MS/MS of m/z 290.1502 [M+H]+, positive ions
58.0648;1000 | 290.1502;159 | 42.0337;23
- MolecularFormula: C15H19N3O3
- Formula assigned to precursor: C15H20N3O3+
- Which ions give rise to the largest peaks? 58.0648 C3H8N+
- Proposed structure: COC(=O)c1c(NC(=O)CN(C)C)c2ccccc2n1C
- Instrument: Orbitrap ID-X
- CE: stepped or merged NCE 15/20/60
